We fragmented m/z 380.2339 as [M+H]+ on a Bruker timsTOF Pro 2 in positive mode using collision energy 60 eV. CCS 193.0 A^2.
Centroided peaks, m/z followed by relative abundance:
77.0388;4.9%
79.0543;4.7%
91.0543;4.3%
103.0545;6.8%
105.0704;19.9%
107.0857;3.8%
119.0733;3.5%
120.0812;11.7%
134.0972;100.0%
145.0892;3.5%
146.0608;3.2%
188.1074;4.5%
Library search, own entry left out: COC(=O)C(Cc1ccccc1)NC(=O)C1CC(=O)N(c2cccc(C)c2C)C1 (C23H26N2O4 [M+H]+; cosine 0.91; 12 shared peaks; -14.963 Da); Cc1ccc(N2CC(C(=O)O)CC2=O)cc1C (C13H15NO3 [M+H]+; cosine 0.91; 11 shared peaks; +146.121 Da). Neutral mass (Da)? 379.2260. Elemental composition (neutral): C23H29N3O2. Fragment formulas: 134.0972 C9H12N+, 120.0812 C8H10N+, 105.0704 C8H9+, 103.0545 C8H7+, 77.0388 C6H5+. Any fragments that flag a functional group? 91.0543 = benzyl/tropylium, 77.0388 = phenyl. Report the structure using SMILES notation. Cc1cccc(N2CC(C(=O)NCC(c3ccccc3)N(C)C)CC2=O)c1C.
